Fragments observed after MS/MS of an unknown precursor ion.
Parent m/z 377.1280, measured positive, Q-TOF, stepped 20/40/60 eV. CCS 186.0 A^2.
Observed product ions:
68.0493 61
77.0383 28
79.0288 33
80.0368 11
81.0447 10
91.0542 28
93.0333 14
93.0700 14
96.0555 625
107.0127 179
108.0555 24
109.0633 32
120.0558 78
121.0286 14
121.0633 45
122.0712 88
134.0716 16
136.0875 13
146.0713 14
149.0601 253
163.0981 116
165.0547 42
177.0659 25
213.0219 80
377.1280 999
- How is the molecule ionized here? [M+H]+
- What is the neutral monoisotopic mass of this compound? 376.1205
- Precursor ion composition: C17H21N4O4S+
- Identify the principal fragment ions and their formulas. 163.0981 C8H11N4+, 149.0601 C9H9O2+, 122.0712 C6H8N3+, 107.0127 C6H3O2+, 96.0555 C4H6N3+
- What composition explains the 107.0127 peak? C6H3O2+
- Assign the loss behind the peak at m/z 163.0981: C9H10O4S
- Formula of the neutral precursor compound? C17H20N4O4S
- Calc. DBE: 10
- Does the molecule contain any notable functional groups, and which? sulfonamide, benzene ring, piperazine, pyrimidine
- Deduced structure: O=S(=O)(c1ccc2c(c1)OCCCO2)N1CCN(c2ncccn2)CC1
- Common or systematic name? 2-[4-(3,4-dihydro-2H-1,5-benzodioxepine-7-sulfonyl)piperazin-1-yl]pyrimidine
